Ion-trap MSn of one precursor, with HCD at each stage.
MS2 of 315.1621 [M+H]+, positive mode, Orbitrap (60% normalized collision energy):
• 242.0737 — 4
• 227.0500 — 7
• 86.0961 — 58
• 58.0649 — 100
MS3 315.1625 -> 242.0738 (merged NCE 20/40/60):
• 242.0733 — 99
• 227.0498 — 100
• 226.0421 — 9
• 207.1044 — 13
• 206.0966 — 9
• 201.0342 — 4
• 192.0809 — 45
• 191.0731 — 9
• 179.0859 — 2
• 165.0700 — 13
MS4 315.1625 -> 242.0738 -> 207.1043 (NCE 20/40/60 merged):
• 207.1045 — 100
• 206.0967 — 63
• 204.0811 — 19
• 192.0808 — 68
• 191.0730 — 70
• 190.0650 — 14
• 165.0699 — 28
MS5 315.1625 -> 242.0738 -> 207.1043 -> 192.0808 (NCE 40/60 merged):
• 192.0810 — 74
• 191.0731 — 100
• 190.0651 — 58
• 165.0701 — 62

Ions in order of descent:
C19H24ClN2+ -(C4H11N)-> C15H13ClN+ -(Cl)-> C15H13N+ -(CH3)-> C14H10N+
FORMULA	C19H23ClN2
NAME	clomipramine
SMILES	CN(C)CCCN1c2ccccc2CCc2ccc(Cl)cc21
